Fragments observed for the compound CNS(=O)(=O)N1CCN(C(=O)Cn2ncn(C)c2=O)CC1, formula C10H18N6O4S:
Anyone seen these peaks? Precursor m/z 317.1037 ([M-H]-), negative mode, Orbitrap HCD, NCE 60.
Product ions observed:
m/z: 41.9981 | I: 100 = CNO-; m/z: 44.9977 | I: 39; m/z: 55.0296 | I: 15; m/z: 63.9619 | I: 47 = O2S-; m/z: 64.9697 | I: 41 = HO2S-; m/z: 93.9962 | I: 44 = CH4NO2S-; m/z: 98.0116 | I: 13; m/z: 99.0195 | I: 77; m/z: 109.0072 | I: 28 = CH5N2O2S-; m/z: 167.0695 | I: 39; m/z: 168.0773 | I: 12 = C7H10N3O2-; m/z: 178.0648 | I: 22 = C5H12N3O2S-
